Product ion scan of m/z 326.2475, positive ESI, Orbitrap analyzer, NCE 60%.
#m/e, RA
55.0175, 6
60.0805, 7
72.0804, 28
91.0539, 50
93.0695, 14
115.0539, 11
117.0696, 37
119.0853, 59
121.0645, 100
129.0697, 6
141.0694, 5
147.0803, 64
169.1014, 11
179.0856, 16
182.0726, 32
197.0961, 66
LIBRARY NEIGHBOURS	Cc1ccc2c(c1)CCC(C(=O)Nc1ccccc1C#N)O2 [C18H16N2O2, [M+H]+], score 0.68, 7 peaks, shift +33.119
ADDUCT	[M+H]+
NEUTRAL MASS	325.2406
CANDIDATE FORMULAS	C12H29F2N7O (+0.2 ppm), C22H31NO (-1.0 ppm), C17H31F4N (+3.0 ppm); 6 CHNOPSFCl formulas within 5 ppm
FORMULA	C22H31NO
NAME	tolterodine
SMILES	Cc1ccc(O)c(C(CCN(C(C)C)C(C)C)c2ccccc2)c1
